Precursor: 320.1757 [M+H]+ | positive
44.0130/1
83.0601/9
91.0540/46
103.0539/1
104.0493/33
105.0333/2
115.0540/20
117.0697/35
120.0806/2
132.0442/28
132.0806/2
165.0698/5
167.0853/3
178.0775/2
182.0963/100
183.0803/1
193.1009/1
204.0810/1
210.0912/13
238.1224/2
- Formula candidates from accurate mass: C20H21N3O (-0.1 ppm), C12H23ClFN7 (-1.0 ppm), C12H25N5O3S (+1.9 ppm); 11 CHNOPSFCl formulas within 5 ppm
- So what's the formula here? C20H21N3O
- What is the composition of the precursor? C20H22N3O+
- Assign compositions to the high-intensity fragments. 210.0912 C14H12NO+, 182.0963 C13H12N+, 132.0442 C8H6NO+, 104.0493 C7H6N+, 83.0601 C4H7N2+
- Which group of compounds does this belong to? Benzene and substituted derivatives / Diphenylmethanes
- Suggested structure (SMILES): Cc1nccn1CCC(C(N)=O)(c1ccccc1)c1ccccc1
- Annotated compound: Imidafenacin
- Instrument: Orbitrap ID-X
- Collision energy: 60% (normalized)
